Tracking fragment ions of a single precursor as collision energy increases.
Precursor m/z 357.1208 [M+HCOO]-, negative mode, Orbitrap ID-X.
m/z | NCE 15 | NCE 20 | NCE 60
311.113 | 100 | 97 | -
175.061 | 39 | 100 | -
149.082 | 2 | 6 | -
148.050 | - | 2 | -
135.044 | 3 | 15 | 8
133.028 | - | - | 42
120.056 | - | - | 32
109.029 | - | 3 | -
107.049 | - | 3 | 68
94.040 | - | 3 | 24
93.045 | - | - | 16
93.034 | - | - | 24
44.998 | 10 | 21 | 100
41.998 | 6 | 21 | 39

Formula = C16H16N4O3
Smiles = O=C(Cc1ccc2c(c1)OCO2)N1CC(Nc2ccncn2)C1
Name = 2-(2H-1,3-benzodioxol-5-yl)-1-{3-[(pyrimidin-4-yl)amino]azetidin-1-yl}ethan-1-one
